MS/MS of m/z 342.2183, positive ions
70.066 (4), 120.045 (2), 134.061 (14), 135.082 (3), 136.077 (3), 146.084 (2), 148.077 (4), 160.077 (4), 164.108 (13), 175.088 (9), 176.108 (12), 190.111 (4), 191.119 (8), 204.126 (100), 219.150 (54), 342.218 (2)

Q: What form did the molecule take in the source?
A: [M+H]+
Q: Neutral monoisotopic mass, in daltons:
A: 341.2103
Q: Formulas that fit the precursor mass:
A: C20H27N3O2 (+2.0 ppm), C15H27F4N3O (+5.9 ppm), C14H32ClN3O4 (+8.5 ppm), C17H28F5N (-9.3 ppm); 30 CHNOPSFCl formulas within 10 ppm
Q: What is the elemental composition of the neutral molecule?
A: C20H27N3O2
Q: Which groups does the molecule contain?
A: tertiary amine; aniline nitrogen; benzene ring; piperazine
Q: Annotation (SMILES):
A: CCOc1ccccc1N1CCN(Cc2noc3c2CCCC3)CC1
Q: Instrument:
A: Bruker timsTOF Pro 2
Q: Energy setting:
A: 40 eV
Q: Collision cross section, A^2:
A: 185.4
